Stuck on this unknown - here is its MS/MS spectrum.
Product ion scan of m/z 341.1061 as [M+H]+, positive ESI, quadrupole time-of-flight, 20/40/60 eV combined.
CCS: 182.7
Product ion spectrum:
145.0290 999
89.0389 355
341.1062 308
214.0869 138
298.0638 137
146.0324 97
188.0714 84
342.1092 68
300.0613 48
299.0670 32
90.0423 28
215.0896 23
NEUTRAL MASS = 340.0979
PRECURSOR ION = C19H18ClN2O2+
FRAGMENTS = 214.0869 C13H12NO2+; 145.0290 C9H5O2+; 89.0389 C7H5+
FORMULA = C19H17ClN2O2
RDBE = 12
GROUPS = amide, aniline nitrogen, benzene ring, piperazine, furan, aryl chloride
SMILES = O=C(c1cc2ccccc2o1)N1CCN(c2ccccc2Cl)CC1
NAME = 1-(1-benzofuran-2-carbonyl)-4-(2-chlorophenyl)piperazine
